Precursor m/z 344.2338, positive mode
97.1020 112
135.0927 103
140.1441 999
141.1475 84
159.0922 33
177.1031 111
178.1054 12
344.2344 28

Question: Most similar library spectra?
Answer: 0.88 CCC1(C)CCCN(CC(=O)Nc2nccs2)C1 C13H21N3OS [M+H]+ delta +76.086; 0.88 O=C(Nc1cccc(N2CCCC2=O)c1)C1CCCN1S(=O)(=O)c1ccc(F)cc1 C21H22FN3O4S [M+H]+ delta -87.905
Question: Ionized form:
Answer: [M+H]+
Question: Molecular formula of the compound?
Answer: C20H29N3O2
Question: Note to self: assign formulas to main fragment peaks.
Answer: 177.1031 C10H13N2O+, 140.1441 C9H18N+, 97.1020 C7H13+
Question: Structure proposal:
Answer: C1(CN(C)CC(=O)N2c3ccccc3NC(=O)CC2C)CCCCC1
Question: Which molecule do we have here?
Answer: 5-{2-[(cyclohexylmethyl)(methyl)amino]acetyl}-4-methyl-2,3,4,5-tetrahydro-1H-1,5-benzodiazepin-2-one
Question: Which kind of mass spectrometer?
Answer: Bruker timsTOF Pro 2
Question: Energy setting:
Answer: 40 eV
Question: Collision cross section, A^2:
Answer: 189.4
